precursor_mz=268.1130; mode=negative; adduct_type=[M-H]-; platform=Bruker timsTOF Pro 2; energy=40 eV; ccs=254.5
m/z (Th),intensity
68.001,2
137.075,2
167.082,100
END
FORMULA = C12H19N3O2S
GROUPS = amide
SMILES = CC(C)c1nnc(NC(=O)CCC2CCCO2)s1
NAME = 3-(oxolan-2-yl)-N-[5-(propan-2-yl)-1,3,4-thiadiazol-2-yl]propanamide
